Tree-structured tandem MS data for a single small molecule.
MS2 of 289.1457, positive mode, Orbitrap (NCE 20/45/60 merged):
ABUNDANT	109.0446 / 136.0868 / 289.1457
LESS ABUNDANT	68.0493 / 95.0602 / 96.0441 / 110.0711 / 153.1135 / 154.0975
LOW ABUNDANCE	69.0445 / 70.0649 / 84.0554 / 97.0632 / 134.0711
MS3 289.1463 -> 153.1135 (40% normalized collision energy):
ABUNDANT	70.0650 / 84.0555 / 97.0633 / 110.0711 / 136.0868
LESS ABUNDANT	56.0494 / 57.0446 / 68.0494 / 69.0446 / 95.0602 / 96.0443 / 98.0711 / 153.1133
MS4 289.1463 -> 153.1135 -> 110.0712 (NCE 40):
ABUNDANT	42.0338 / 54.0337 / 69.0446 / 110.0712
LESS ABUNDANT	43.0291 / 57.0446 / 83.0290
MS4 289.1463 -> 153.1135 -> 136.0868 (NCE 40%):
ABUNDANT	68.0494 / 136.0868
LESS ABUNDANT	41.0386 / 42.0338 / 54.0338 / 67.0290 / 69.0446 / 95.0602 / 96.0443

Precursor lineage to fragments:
C15H18FN4O+ -(C8H5FO)-> C7H13N4+ -(C2H5N)-> C5H8N3+
C15H18FN4O+ -(C8H5FO)-> C7H13N4+ -(H3N)-> C7H10N3+
So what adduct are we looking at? [M+H]+
MolecularFormula: C15H17FN4O
Translate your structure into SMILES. Cc1nc2n(n1)CC(NC(=O)Cc1ccc(F)cc1)CC2
What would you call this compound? 2-(4-fluorophenyl)-N-{2-methyl-5H,6H,7H,8H-[1,2,4]triazolo[1,5-a]pyridin-6-yl}acetamide
